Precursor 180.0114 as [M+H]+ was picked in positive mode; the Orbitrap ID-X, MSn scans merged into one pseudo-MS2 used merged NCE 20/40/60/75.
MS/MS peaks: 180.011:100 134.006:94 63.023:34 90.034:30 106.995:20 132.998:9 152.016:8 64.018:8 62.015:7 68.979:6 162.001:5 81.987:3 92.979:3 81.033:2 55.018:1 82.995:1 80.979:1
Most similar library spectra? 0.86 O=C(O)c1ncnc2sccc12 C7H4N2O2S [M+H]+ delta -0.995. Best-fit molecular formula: C8H5NO2S. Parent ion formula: C8H6NO2S+. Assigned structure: c1cnc2c(C(=O)O)csc2c1.
